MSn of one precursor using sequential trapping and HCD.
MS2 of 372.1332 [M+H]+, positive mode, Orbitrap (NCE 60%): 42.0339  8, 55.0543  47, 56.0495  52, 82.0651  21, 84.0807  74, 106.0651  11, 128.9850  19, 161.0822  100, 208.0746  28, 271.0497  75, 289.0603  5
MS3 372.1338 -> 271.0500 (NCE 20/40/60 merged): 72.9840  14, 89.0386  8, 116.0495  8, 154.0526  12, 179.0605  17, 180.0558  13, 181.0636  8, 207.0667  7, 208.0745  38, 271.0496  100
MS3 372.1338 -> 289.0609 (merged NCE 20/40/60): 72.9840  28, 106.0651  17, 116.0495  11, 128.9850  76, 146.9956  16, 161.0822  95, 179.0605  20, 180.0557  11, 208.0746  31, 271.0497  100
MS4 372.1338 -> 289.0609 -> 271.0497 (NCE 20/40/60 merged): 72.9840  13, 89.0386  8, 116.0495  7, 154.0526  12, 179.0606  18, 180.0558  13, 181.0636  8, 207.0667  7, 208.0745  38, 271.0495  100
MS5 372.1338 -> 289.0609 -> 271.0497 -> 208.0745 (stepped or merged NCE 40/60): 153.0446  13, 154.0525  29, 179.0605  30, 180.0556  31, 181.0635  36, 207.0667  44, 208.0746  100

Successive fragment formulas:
C17H19ClN7O+ -(C5H11NO)-> C12H8ClN6+
C17H19ClN7O+ -(C5H9N)-> C12H10ClN6O+ -(H2O)-> C12H8ClN6+
Q: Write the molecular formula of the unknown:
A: C17H18ClN7O
Q: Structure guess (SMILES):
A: C(=O)(Nc1cn[nH]c1-c1ccccn1)c1nn(C2CCNCC2)cc1Cl
